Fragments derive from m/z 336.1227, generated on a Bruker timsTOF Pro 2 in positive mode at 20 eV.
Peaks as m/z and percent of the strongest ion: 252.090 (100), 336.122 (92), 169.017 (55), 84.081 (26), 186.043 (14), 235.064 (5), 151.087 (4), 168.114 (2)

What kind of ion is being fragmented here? [M+H]+. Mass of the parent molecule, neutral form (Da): 335.1149. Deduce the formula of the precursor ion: C15H19ClN5O2+. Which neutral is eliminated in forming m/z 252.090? C3H4N2O. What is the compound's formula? C15H18ClN5O2. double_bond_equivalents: 9. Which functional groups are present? amide; pyrazole; aryl chloride. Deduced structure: O=C(NC1CCCC1Oc1cn[nH]c1)c1[nH]nc(C2CC2)c1Cl.
